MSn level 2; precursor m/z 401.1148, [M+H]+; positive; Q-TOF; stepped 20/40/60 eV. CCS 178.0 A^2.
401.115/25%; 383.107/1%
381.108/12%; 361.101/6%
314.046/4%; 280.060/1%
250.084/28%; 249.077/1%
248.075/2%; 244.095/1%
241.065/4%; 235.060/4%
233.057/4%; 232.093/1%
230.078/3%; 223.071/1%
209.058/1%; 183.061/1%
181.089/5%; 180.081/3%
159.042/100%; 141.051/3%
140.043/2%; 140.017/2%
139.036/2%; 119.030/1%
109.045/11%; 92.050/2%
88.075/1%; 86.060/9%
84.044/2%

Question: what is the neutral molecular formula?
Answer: C18H19F3N2O3S
Question: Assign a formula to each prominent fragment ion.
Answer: 381.108 C18H19F2N2O3S+, 250.084 C14H11F3N+, 159.042 C8H6F3+
Question: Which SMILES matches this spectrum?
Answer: O=S(=O)(c1cccc(NCc2ccc(C(F)(F)F)cc2)c1)N1CCOCC1
